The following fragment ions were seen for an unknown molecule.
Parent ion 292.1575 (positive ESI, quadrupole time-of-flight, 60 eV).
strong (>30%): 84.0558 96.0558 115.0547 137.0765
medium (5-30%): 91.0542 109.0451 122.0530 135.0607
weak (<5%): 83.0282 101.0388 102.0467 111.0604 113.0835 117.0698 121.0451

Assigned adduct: [M+H]+. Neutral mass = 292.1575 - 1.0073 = 291.1502 Da.
Considering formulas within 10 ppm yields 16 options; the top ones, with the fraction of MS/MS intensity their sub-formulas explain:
C11H19F2N5O2 -1.6 ppm, 84%
C14H18FN5O +2.4 ppm, 99%
C12H23FN3O2P -3.3 ppm, 84%
C17H17N5 +6.3 ppm, 67%
C11H22FN5OS -9.2 ppm, 84%
Final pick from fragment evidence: C14H18FN5O, at +2.4 ppm, RDBE 8.
MS2 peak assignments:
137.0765 C9H10F+, loss of C5H9N5O
115.0547 C9H7+, loss of C5H12FN5O
96.0558 C4H6N3+, loss of C10H13FN2O
91.0542 C7H7+, loss of C7H12FN5O; benzyl/tropylium
84.0558 C3H6N3+, loss of C11H13FN2O
Which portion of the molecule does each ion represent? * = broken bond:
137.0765 *Cc1cc(C)c(F)c(C)c1
115.0547 *Cc1cc(C)c(*)c(C)c1
96.0558 *Cc1ncnn1C
84.0558 *c1ncnn1C
Record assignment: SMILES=Cc1cc(CNC(=O)NCc2ncnn2C)cc(C)c1F; formula=C14H18FN5O
